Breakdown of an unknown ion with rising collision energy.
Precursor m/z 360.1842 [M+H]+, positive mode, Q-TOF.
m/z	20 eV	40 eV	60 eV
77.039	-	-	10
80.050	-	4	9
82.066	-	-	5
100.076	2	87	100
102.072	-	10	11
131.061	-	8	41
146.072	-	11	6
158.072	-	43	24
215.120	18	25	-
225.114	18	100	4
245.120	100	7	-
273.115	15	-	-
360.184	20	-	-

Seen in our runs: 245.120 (C13H14FN4+) tops the low-energy scan, 100.076 (C5H10NO+) tops the high-energy scan.
1. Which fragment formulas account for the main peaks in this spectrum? 273.115 C14H14FN4O+, 245.120 C13H14FN4+, 215.120 C10H16FN2O2+, 131.061 C5H8FN2O+, 102.072 C5H9FN+, 100.076 C5H10NO+
2. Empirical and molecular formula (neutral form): C18H22FN5O2
3. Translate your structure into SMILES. O=C(C1CC(F)CN1Cc1nncn1-c1ccccc1)N1CCOCC1
